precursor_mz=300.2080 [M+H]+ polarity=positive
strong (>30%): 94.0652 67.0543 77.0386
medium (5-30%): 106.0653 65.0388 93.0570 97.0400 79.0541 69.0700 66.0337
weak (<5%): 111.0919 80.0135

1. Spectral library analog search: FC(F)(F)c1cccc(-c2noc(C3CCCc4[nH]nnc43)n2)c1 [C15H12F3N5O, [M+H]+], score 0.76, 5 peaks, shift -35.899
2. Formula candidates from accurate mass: C15H26FN3O2 (-0.6 ppm), C8H26FN9S (-2.9 ppm), C18H25N3O (+3.2 ppm), C11H22FN9 (+8.4 ppm); 11 CHNOPSFCl formulas within 10 ppm
3. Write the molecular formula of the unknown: C18H25N3O
4. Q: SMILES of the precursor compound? CC1CC(C#N)(C(=O)NCC(Nc2ccccc2)C(C)C)C1
5. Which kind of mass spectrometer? Bruker timsTOF Pro 2
6. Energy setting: 60 eV
7. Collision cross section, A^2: 178.2
